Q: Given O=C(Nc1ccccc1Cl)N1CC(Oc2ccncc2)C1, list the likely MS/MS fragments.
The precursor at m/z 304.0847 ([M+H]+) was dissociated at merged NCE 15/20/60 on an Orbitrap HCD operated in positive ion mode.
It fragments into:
- large: 56.049 [C3H6N+] 96.044 [C5H6NO+] 209.048 [C10H10ClN2O+]
- medium: 126.010 [C6H5ClN+] 304.085 [C15H15ClN3O2+]
- small: 165.021 [C8H6ClN2+]
